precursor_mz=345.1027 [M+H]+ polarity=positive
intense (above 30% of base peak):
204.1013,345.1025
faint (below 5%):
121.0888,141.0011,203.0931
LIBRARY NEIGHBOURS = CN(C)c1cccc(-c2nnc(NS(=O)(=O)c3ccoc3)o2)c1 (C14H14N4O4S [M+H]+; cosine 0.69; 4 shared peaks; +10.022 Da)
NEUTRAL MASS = 344.0943
FORMULA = C16H16N4O3S
SMILES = CN(C)c1cccc(-c2nnc(NS(=O)(=O)c3ccccc3)o2)c1
INSTRUMENT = Bruker timsTOF Pro 2
COLLISION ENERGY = 20 eV
